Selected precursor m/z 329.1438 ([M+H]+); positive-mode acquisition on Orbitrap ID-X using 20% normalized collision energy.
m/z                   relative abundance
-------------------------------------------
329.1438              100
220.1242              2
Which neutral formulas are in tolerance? C12H23F2N2O4P (+0.5 ppm), C14H21FN4O2S (-1.2 ppm), C15H27Cl2FO2 (-2.1 ppm), C17H20N4OS (+2.3 ppm), C11H22F2N4O3S (-4.7 ppm); 22 CHNOPSFCl formulas within 5 ppm. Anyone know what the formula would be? C14H21FN4O2S. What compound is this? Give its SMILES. CN(C1CCN(c2ncnc(C3CC3)c2F)CC1)S(C)(=O)=O.
